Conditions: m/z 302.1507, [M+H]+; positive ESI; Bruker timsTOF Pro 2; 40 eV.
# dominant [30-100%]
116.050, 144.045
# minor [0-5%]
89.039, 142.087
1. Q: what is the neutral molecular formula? C16H19N3O3
2. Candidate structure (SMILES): O=C(NCCC(=O)N1CCOCC1)c1cccc2[nH]ccc12
